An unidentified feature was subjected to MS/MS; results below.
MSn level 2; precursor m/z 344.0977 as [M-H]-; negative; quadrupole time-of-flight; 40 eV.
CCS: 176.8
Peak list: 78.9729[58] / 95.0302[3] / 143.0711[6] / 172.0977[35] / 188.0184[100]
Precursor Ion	C15H19FNO5S-
Formula	C15H20FNO5S
Rdbe	6
Smiles	O=C(O)C(CNS(=O)(=O)Cc1cccc(F)c1)C1CCOCC1
